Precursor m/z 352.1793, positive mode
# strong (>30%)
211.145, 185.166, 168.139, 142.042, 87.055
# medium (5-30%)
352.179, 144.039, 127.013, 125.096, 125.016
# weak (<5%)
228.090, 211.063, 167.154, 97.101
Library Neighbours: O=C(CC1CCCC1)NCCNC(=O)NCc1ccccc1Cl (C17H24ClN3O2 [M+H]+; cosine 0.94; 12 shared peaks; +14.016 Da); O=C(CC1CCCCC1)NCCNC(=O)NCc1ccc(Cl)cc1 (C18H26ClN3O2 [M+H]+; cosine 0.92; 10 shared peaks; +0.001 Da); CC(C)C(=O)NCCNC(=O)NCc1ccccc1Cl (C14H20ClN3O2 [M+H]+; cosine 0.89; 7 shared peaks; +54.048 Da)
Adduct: [M+H]+
Neutral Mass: 351.1714
Candidate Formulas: C18H26ClN3O2 (+1.9 ppm), C11H23ClFN9O (+6.3 ppm), C11H20F3N9O (-6.5 ppm), C14H22ClN9 (+9.6 ppm), C8H21F4N9O2 (-9.7 ppm); 42 CHNOPSFCl formulas within 10 ppm
Formula: C18H26ClN3O2
Smiles: O=C(CC1CCCCC1)NCCNC(=O)NCc1ccccc1Cl
Name: N-[2-({[(2-chlorophenyl)methyl]carbamoyl}amino)ethyl]-2-cyclohexylacetamide
Instrument: Bruker timsTOF Pro 2
Collision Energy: 20 eV
Ccs: 191.9
